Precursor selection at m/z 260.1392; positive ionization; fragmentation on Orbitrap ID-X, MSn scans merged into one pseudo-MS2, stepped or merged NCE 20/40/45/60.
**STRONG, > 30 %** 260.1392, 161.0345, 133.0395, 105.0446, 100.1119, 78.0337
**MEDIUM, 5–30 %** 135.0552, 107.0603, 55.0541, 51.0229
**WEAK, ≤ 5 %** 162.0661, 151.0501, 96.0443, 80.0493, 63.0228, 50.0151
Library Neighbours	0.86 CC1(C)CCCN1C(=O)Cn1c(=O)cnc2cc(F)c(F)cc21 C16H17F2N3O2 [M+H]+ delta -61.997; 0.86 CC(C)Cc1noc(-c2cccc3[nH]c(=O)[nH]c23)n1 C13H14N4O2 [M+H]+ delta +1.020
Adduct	[M+H]+
Formula	C14H17N3O2
Groups	amide; lactam; pyridine
Smiles	O=C1Cc2c(C(=O)N3CCCCCC3)ccnc2N1
